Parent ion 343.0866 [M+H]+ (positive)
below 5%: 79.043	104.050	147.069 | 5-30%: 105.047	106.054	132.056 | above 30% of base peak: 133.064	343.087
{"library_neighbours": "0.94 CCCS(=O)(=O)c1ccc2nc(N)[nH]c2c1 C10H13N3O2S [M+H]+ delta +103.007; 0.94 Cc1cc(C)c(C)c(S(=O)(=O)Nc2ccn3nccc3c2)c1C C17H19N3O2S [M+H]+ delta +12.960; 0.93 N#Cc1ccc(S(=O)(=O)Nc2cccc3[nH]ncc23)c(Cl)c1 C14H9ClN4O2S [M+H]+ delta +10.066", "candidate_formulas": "C16H14N4O3S (+1.9 ppm), C9H17ClFN6O3P (+6.1 ppm), C10H16ClF5N2O3 (+6.9 ppm); 105 CHNOPSFCl formulas within 10 ppm", "formula": "C16H14N4O3S", "fragments": "133.064 C9H9O+; 132.056 C7H6N3+; 104.050 C7H6N+", "smiles": "O=C1CCc2cc(S(=O)(=O)Nc3ccc4cn[nH]c4c3)ccc2N1", "instrument": "Bruker timsTOF Pro 2", "collision_energy": "stepped 20/40/60 eV", "ccs": "190.6"}
